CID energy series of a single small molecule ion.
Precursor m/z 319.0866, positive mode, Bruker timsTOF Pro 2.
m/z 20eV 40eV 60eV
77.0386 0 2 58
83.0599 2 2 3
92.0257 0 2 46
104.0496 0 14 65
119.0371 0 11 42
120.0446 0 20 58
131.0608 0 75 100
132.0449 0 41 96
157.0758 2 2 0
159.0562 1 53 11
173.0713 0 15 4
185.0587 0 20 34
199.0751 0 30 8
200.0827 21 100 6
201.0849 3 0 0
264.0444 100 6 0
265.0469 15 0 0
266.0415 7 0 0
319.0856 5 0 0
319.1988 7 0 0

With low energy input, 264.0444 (C11H10N3O3S+) is the prominent product ion; with high energy input, 131.0608 (C8H7N2+) is.
{"adduct": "[M+H]+", "formula": "C14H14N4O3S", "smiles": "C#CCNC(=O)c1ccccc1NS(=O)(=O)c1cn(C)cn1", "name": "2-(1-methyl-1H-imidazole-4-sulfonamido)-N-(prop-2-yn-1-yl)benzamide"}
